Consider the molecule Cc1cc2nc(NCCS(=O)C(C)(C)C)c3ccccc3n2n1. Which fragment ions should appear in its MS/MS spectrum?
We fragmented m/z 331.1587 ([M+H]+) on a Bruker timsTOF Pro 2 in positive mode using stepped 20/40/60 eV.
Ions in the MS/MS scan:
s (above 30% of base peak): [275.097 [C13H15N4OS+] 225.114 [C13H13N4+]]
m (5-30%): [199.098 [C11H11N4+] 184.086 [C11H10N3+] 198.092 211.098 [C12H11N4+]]
